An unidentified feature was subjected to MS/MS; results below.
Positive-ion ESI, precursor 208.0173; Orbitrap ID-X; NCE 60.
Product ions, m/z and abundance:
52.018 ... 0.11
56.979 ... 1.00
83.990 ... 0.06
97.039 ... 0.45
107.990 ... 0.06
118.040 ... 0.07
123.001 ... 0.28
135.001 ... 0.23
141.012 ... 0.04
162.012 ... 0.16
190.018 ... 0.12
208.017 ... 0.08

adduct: [M+H]+
precursor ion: C8H6N3O2S+
formula: C8H5N3O2S
rdbe: 8
groups: carboxylic acid; thiazole
smiles: O=C(O)c1csc(-c2cnccn2)n1
